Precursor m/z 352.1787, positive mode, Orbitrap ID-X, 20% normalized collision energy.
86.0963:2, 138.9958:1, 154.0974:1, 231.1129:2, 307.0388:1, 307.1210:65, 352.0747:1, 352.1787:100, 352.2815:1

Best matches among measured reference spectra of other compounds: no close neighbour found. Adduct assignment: [M+H]+. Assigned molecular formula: C18H26ClN3O2. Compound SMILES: CN(C)CCCNC(=O)C1CCN(C(=O)c2ccccc2Cl)CC1.
